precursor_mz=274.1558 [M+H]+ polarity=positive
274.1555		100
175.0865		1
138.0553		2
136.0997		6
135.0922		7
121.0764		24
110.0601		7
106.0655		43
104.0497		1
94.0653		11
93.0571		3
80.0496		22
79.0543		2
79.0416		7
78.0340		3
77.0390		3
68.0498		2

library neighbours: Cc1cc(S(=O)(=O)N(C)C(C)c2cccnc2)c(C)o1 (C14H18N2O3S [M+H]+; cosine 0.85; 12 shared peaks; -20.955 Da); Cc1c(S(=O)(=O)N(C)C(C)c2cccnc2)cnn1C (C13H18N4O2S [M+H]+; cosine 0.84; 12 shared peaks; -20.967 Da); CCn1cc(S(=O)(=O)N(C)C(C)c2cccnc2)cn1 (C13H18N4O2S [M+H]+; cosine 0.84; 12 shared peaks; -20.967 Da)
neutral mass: 273.1477
candidate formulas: C12H20FN3O3 (-1.3 ppm), C15H19N3O2 (+2.9 ppm), C14H24ClNO2 (-3.8 ppm), C12H23ClF3N (+5.2 ppm), C10H19F4N3O (+7.7 ppm); 13 CHNOPSFCl formulas within 10 ppm
formula: C15H19N3O2
fragments: 136.0997 C8H12N2+, 135.0922 C8H11N2+, 121.0764 C7H9N2+, 110.0601 C6H8NO+, 106.0655 C7H8N+, 94.0653 C6H8N+, 80.0496 C5H6N+, 79.0416 C5H5N+
name: 2-(3,5-dimethyl-1,2-oxazol-4-yl)-N-methyl-N-[1-(pyridin-4-yl)ethyl]acetamide
smiles: Cc1noc(C)c1CC(=O)N(C)C(C)c1ccncc1
instrument: Bruker timsTOF Pro 2
collision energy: stepped 20/40/60 eV
ccs: 161.6
